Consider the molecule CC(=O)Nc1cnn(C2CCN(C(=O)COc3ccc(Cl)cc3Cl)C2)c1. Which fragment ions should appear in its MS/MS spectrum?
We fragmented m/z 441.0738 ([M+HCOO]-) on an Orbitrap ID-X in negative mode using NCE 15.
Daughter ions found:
+++ (> 30 %): m/z 44.9977 / 395.0676 [C17H17Cl2N4O3-]
++ (5–30 %): m/z 200.9506 [C8H3Cl2O2-]
+ (≤ 5 %): m/z 124.0509 / 160.9558 / 249.0982 [C11H13N4O3-] / 441.0730
